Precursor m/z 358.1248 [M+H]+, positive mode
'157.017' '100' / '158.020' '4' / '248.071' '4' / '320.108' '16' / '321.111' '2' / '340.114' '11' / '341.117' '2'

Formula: C15H18ClF2N5O
Precursor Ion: C15H19ClF2N5O+
Fragments: 340.114 C15H17ClF2N5+; 157.017 C6H6ClN2O+
Smiles: Cc1c(Cl)c(C(=O)Nc2cc(C3CCC(F)(F)CC3)n[nH]2)nn1C
Instrument: Bruker timsTOF Pro 2
Collision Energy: 40 eV
Ccs: 189.2
